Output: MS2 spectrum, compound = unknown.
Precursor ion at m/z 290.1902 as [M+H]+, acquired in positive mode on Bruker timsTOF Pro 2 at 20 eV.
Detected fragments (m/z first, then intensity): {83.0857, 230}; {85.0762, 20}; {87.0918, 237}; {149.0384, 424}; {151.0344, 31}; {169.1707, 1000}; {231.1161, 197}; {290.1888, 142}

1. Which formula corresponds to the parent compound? C13H27N3O2S
2. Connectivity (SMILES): CCC1CC1CN1CCN(S(=O)(=O)NC(C)C)CC1
